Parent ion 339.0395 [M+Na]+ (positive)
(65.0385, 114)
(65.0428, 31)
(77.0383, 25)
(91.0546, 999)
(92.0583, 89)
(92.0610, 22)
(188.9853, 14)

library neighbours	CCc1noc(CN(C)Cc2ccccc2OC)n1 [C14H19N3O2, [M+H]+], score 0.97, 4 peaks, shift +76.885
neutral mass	316.0493
candidate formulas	C12H16ClF3O2S (-2.8 ppm), C13H11F3N2O2S (+3.0 ppm), C13H14F2N2OS2 (-4.1 ppm), C17H14Cl2N2 (-9.9 ppm); 84 CHNOPSFCl formulas within 10 ppm
formula	C13H11F3N2O2S
fragments	91.0546 C7H7+
diagnostic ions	91.0546 = benzyl/tropylium; 77.0383 = phenyl
smiles	O=S(=O)(Cc1ccccc1)Nc1cccc(C(F)(F)F)n1
instrument	Bruker timsTOF Pro 2
collision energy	60 eV
ccs	161.4
